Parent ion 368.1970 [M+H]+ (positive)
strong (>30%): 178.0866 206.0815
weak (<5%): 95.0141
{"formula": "C21H25N3O3", "fragments": "206.0815 C11H12NO3+, 178.0866 C10H12NO2+", "smiles": "CN1CCN(C(=O)C2CCCCN2C(=O)c2ccco2)Cc2ccccc21", "instrument": "Orbitrap ID-X", "collision_energy": "NCE 20"}
